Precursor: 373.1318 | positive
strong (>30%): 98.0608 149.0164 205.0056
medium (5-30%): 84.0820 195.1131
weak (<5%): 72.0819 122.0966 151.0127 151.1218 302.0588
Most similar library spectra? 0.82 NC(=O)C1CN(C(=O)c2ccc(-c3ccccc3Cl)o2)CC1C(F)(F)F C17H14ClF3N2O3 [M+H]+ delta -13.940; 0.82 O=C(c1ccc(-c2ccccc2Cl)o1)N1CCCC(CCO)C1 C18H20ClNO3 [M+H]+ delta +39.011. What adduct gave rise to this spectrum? [M+H]+. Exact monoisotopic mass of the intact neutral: 372.1241. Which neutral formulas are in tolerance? C20H21ClN2O3 (+1.2 ppm), C16H14F2N8O (-3.6 ppm), C16H25N2O4PS (-7.4 ppm), C14H28O7S2 (-8.4 ppm), C11H22F2N6O2S2 (+8.5 ppm); 113 CHNOPSFCl formulas within 10 ppm. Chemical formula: C20H21ClN2O3. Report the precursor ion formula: C20H22ClN2O3+. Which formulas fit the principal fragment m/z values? 205.0056 C11H6ClO2+, 195.1131 C10H15N2O2+, 149.0164 C9H6Cl+, 98.0608 C5H8NO+, 84.0820 C5H10N+. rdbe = 11. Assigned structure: O=C(c1ccc(-c2ccccc2Cl)o1)N1CCC(C(=O)N2CCCC2)C1. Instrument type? Bruker timsTOF Pro 2. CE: 40 eV. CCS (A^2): 189.9.
